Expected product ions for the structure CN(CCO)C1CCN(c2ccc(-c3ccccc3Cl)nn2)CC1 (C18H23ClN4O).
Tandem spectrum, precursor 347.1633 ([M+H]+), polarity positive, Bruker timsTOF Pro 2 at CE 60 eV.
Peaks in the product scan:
mass/charge | 79.029 | 111.000 | 138.011 | 140.027 | 149.017 | 155.061 | 156.068 | 162.011 | 164.027 | 182.072 | 183.079 | 189.022 | 191.037 | 218.049 | 230.047 | 244.063
norm. int. | 5.6 | 41.2 | 6.9 | 10.0 | 4.7 | 7.3 | 9.8 | 5.6 | 6.3 | 11.4 | 8.7 | 99.0 | 9.6 | 100.0 | 7.1 | 18.4
Ion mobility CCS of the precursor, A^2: 252.1
